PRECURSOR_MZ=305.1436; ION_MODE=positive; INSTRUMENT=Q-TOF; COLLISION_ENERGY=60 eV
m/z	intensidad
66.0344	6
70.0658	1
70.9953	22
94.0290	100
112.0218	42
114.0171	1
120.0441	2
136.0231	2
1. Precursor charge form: [M+H]+
2. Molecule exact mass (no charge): 304.1358
3. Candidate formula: C15H20N4OS
4. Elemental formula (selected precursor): C15H21N4OS+
5. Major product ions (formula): 112.0218 C5H6NS+; 94.0290 C5H4NO+; 66.0344 C4H4N+
6. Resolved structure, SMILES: Cc1nc(CN2CCCN(C(=O)c3cc[nH]c3)CC2)cs1
